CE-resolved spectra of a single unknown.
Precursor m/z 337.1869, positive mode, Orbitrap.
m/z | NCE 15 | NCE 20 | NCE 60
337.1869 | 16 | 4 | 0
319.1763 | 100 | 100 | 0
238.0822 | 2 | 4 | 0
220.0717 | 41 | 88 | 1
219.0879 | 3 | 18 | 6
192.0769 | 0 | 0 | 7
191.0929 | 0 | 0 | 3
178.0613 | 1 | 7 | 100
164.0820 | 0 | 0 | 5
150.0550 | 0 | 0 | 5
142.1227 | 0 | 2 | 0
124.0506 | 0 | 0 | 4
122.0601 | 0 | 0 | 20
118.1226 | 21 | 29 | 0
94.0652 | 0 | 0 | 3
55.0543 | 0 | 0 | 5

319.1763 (C16H23N4O3+) dominates at low energy and 178.0613 (C8H8N3O2+) at high energy.
The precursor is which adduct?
[M+H]+
Molecular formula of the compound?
C16H24N4O4
Give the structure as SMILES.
CCC(C)C(CO)NC(=O)CCc1c(C)[nH]c2cc(=O)[nH]n2c1=O
